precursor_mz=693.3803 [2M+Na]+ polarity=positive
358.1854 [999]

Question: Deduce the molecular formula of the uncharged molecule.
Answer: C16H25N5O3
Question: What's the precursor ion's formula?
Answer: C32H50N10NaO6+
Question: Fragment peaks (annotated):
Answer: 358.1854 C16H25N5NaO3+
Question: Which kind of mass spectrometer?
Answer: Bruker timsTOF Pro 2
Question: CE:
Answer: 20 eV
Question: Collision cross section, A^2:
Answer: 253.3
